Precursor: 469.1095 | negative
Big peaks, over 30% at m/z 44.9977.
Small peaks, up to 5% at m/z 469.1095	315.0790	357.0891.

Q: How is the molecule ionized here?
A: [M+HCOO]-
Q: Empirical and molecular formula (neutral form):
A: C21H25ClO5S
Q: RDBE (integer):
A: 9
Q: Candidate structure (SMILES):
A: CCOc1ccc(Cc2cc(C3OC(SC)C(O)C(O)C3O)ccc2Cl)cc1
Q: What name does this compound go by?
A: Sotagliflozin
Q: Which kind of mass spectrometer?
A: Orbitrap ID-X
Q: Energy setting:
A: NCE 15
